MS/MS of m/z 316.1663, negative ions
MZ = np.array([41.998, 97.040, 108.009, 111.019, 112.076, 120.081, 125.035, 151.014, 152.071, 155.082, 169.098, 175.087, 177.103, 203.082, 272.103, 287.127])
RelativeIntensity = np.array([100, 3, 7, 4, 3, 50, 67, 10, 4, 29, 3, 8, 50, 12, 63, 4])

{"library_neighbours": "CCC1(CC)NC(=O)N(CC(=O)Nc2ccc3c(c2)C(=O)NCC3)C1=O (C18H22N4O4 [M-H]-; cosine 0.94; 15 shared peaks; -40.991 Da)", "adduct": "[M-H]-", "neutral_mass": "317.1739", "candidate_formulas": "C15H25F2N3S (-0.5 ppm), C14H27ClF3NO (+0.8 ppm), C17H23N3O3 (-1.2 ppm), C9H25ClFN7O2 (-2.1 ppm); 14 CHNOPSFCl formulas within 5 ppm", "formula": "C17H23N3O3", "fragments": "272.103 C14H14N3O3-, 203.082 C11H11N2O2-, 177.103 C10H13N2O-, 175.087 C10H11N2O-, 155.082 C7H11N2O2-, 125.035 C5H5N2O2-, 120.081 C8H10N-, 41.998 CNO-", "smiles": "O=C1N(CC(=O)Nc2cc(C)cc(C)c2)C(=O)NC1(CC)CC", "name": "2-(4,4-diethyl-2,5-dioxoimidazolidin-1-yl)-N-(3,5-dimethylphenyl)acetamide", "instrument": "Orbitrap ID-X", "collision_energy": "NCE 60"}
